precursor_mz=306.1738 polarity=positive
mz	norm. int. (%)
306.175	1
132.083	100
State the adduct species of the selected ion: [M+H]+
Which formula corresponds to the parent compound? C15H20FN5O
Detected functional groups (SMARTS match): alcohol, tertiary amine, benzene ring, pyrrolidine
SMILES: Cc1cccc(C)c1-n1nnnc1CN1CC(F)CC1CO
Instrument: Bruker timsTOF Pro 2
CE: 20 eV
